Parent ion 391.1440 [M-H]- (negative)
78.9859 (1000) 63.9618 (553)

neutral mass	392.1518
formula	C18H24N4O4S
fragments	78.9859 CH3O2S-, 63.9618 O2S-
rdbe	9
smiles	COc1ccc(C)cc1CNC(=O)C1c2cnn(C)c2CCN1S(C)(=O)=O
instrument	Bruker timsTOF Pro 2
collision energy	60 eV
ccs	197.2
